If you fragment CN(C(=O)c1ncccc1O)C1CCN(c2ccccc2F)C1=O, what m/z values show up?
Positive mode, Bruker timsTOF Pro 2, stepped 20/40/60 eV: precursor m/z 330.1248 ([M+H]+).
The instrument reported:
77.0392 [5]
94.0293 [11]
122.0240 [2] <C6H4NO2+>
122.0403 [5] <C7H5FN+>
124.0561 [69] <C7H7FN+>
181.1140 [4] <C10H14FN2+>
191.0984 [3] <C11H12FN2+>
209.1093 [100] <C11H14FN2O+>
330.1257 [30] <C17H17FN3O3+>
CCS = 173.3
